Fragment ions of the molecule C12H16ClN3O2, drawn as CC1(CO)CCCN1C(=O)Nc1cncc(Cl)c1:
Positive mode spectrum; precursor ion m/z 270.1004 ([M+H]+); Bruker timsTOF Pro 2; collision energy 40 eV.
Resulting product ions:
#1 99.081, 2 = C6H11O+
#2 116.108, 3 = C6H14NO+
#3 119.025, 11 = C6H3N2O+
#4 129.022, 3 = C5H6ClN2+
#5 155.001, 100 = C6H4ClN2O+
CCS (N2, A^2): 162.8
